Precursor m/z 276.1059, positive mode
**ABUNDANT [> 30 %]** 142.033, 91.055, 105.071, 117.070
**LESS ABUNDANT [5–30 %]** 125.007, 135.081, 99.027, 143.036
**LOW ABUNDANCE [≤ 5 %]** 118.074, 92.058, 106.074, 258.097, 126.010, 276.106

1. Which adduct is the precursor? [M+H]+
2. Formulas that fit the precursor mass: C7H19ClFN5OS (+1.2 ppm), C13H11F2N5 (+1.4 ppm), C15H17NO2S (+2.3 ppm), C10H12F3N5O (-2.8 ppm); 25 CHNOPSFCl formulas within 10 ppm
3. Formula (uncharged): C15H17NO2S
4. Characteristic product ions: 91.055 = benzyl/tropylium
5. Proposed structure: s1cc(C)c(C(=O)NC(CCO)c2ccccc2)c1
6. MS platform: Bruker timsTOF Pro 2
7. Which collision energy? 20 eV
8. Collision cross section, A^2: 161.4
